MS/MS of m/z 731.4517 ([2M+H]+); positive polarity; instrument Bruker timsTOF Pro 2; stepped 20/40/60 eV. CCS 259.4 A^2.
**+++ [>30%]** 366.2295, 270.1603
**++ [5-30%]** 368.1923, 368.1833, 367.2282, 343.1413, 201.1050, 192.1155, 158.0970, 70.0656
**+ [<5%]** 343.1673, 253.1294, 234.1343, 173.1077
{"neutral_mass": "365.2216", "diagnostic_ions": "70.0656 = pyrrolinium (proline/pyrrolidine immonium)", "formula": "C21H27N5O", "smiles": "Cc1n[nH]c(C)c1C1CCCN1C(=O)NCCc1c[nH]c2cccc(C)c12"}
